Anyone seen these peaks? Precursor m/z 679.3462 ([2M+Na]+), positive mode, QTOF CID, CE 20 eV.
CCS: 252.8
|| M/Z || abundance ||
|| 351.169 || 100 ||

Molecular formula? C19H24N2O3. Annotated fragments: 351.169 C19H24N2NaO3+.
